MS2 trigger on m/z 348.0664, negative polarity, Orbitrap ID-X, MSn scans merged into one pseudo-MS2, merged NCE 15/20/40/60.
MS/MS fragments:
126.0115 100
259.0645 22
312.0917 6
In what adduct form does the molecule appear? [M+Cl]-. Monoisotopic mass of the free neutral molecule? 313.0982. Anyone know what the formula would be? C17H16ClN3O. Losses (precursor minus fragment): ClH (hydrogen chloride) to 312.0917. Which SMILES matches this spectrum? N#CCCN(Cc1ccccc1)C(=O)Nc1ccc(Cl)cc1.
